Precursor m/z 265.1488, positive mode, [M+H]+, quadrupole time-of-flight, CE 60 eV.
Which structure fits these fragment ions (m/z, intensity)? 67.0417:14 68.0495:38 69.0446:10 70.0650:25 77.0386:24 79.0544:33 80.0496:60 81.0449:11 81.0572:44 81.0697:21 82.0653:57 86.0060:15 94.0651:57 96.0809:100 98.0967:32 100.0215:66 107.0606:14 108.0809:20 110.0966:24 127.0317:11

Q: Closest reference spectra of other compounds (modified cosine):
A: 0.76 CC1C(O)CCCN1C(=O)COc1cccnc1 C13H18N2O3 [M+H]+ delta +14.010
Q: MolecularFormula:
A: C13H20N4S
Q: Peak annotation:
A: 96.0809 C6H10N+, 94.0651 C6H8N+, 82.0653 C5H8N+, 81.0572 C5H7N+, 80.0496 C5H6N+
Q: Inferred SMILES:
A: CN1C2CCC1CN(c1nc(C3CC3)ns1)CC2
Q: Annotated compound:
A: 3-(3-cyclopropyl-1,2,4-thiadiazol-5-yl)-9-methyl-3,9-diazabicyclo[4.2.1]nonane
